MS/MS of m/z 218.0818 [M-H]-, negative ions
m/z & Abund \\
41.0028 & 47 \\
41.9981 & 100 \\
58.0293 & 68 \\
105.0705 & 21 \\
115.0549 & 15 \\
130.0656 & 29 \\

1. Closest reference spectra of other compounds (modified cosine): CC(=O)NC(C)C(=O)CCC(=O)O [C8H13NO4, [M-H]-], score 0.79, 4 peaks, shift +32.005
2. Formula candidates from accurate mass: C10H15F2NS (-1.1 ppm), C12H13NO3 (-2.1 ppm), C7H13F4NO2 (+3.8 ppm); 5 CHNOPSFCl formulas within 5 ppm
3. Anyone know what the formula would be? C12H13NO3
4. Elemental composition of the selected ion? C12H12NO3-
5. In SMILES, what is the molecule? CC(=O)N1Cc2ccccc2CC1C(=O)O
6. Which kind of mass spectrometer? Orbitrap ID-X
7. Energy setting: 60% (normalized)
